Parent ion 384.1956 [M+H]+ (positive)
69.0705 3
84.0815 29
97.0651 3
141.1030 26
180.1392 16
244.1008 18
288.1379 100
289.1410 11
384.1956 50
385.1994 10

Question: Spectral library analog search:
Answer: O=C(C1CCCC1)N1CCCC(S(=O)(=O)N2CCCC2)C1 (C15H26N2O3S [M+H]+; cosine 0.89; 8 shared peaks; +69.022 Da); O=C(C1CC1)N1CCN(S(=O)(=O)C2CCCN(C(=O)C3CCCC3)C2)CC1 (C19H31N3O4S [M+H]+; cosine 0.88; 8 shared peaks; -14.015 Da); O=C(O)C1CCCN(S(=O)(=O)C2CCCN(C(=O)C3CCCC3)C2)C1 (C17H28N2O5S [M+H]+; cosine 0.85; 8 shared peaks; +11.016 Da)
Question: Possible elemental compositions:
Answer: C18H35ClFNS2 (-0.1 ppm), C18H29N3O4S (+1.2 ppm), C17H32Cl2FN3O (-6.1 ppm), C18H26FN3O5 (+7.0 ppm), C14H25N9O2S (+8.2 ppm); 64 CHNOPSFCl formulas within 10 ppm
Question: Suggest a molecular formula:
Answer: C18H29N3O4S
Question: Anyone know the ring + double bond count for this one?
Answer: 6
Question: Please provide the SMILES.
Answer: CC(C)c1cc(CNS(=O)(=O)C2CCCN(C(=O)C3CCCC3)C2)on1
Question: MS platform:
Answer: Bruker timsTOF Pro 2
Question: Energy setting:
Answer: stepped 20/40/60 eV
Question: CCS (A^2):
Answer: 190.1
